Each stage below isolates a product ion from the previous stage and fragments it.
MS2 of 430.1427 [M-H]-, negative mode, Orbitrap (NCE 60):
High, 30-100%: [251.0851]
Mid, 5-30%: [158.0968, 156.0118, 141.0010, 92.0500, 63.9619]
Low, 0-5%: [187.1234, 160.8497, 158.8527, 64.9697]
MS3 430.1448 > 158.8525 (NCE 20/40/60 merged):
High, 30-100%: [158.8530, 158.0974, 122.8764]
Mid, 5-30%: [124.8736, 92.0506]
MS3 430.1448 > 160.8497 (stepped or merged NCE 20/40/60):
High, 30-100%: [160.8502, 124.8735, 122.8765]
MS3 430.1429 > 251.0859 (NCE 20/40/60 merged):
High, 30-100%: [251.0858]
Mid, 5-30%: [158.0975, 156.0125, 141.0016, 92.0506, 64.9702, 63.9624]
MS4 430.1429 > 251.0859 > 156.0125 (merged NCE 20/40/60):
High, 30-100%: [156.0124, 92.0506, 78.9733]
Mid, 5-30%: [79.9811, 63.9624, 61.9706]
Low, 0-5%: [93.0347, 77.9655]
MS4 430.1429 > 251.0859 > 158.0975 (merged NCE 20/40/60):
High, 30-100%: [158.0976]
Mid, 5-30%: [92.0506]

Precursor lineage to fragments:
C21H24N3O5S- -(C9H9NO3)-> C12H15N2O2S- -(C6H9N)-> C6H6NO2S-
Give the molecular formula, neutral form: C21H25N3O5S. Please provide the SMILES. COc1cc(NC(=O)N2CC3CC2CC3NS(=O)(=O)c2ccccc2)cc(OC)c1.
